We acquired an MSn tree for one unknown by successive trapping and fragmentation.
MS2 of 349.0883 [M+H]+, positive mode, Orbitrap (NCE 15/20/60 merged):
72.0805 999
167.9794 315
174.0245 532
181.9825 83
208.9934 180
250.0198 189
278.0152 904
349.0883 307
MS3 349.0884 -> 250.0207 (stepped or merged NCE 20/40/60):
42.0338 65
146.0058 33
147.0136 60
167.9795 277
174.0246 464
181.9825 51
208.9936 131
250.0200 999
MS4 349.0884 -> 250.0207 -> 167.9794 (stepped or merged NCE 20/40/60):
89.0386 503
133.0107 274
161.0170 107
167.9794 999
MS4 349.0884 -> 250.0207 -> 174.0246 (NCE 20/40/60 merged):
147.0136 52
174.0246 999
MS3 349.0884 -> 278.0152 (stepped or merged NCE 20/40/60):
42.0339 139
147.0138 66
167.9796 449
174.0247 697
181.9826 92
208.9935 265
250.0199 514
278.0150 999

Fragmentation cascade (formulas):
C16H18ClN4OS+ -(C5H9NO)-> C11H9ClN3S+
C16H18ClN4OS+ -(C4H9N)-> C12H9ClN3OS+
So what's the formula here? C16H17ClN4OS
Connectivity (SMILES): Cc1nc2sc(C(c3ccccc3Cl)N3CCCC3)c(O)n2n1
